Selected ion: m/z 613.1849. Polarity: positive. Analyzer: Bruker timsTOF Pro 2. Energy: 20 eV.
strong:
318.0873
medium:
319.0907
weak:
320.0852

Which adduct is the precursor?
[2M+Na]+
Provide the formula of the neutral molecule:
C15H18ClNO3
